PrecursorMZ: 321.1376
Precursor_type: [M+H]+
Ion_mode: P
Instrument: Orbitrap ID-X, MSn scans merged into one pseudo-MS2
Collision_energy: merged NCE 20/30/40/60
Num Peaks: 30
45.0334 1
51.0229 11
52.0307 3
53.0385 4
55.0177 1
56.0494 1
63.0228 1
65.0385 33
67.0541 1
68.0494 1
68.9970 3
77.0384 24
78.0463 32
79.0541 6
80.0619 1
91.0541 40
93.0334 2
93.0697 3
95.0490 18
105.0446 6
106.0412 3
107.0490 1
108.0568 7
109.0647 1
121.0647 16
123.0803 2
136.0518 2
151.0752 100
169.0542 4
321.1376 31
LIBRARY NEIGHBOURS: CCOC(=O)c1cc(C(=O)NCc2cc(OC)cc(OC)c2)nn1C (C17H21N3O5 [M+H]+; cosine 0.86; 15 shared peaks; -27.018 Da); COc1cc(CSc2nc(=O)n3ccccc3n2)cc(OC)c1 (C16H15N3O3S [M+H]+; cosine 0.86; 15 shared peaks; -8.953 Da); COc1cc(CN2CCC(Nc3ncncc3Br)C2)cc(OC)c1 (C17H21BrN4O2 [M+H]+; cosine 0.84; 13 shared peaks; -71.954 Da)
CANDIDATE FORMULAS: C15H20N4O2S (-1.2 ppm), C7H22ClFN8OS (-2.1 ppm), C11H23ClF2N2O4 (-3.5 ppm), C17H21ClN2O2 (+3.6 ppm), C7H19ClF2N8O2 (+4.9 ppm); 24 CHNOPSFCl formulas within 5 ppm
FORMULA: C15H20N4O2S
DIAGNOSTIC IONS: 91.0541 = benzyl/tropylium, 77.0384 = phenyl
SMILES: COc1cc(CN2CCN(c3cnsn3)CC2)cc(OC)c1
